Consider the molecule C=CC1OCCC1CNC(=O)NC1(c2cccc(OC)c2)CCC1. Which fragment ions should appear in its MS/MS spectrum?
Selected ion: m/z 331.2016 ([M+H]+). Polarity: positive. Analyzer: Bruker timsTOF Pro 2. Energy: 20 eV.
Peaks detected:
161.097 100 C11H13O+
128.107 94 C7H14NO+
171.113 37 C8H15N2O2+
331.203 28 C19H27N2O3+
141.103 17 C7H13N2O+
133.066 7 C9H9O+
233.130 7 C13H17N2O2+
93.071 5 C7H9+
111.081 4 C7H11O+
73.040 3 C2H5N2O+
190.123 2 C12H16NO+
154.087 2 C8H12NO2+
CCS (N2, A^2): 178.2
